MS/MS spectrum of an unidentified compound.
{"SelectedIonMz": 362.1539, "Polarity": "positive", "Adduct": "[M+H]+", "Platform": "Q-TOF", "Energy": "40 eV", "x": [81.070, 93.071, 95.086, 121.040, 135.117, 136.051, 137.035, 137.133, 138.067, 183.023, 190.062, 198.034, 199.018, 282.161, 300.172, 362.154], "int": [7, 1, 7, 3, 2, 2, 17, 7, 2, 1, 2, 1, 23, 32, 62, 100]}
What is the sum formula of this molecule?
C18H23N3O3S
What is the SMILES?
CS(=O)(=O)c1cc(-c2noc(C3CCC4CCCCC4C3)n2)ccn1
